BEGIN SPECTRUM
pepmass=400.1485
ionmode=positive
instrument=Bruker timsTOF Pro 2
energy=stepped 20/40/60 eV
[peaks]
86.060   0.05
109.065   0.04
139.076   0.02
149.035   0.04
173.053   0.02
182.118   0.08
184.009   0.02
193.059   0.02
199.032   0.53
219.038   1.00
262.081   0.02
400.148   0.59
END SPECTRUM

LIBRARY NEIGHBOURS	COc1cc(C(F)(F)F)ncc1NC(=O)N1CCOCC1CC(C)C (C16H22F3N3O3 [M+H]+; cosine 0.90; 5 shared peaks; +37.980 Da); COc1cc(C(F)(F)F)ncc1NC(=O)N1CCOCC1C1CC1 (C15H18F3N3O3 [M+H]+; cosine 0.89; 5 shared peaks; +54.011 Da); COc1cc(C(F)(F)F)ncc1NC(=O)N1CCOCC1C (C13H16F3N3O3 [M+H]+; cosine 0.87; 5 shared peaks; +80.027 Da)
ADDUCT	[M+H]+
NEUTRAL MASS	399.1406
CANDIDATE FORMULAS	C18H20F3N3O4 (+1.6 ppm), C16H22F5N3OS (+2.1 ppm), C18H26FN3O2S2 (-9.6 ppm); 127 CHNOPSFCl formulas within 10 ppm
FORMULA	C18H20F3N3O4
PRECURSOR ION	C18H21F3N3O4+
FRAGMENTS	219.038 C8H6F3N2O2+; 182.118 C10H16NO2+; 86.060 C4H8NO+
SMILES	CCc1ccc(C2COCCN2C(=O)Nc2cnc(C(F)(F)F)cc2OC)o1
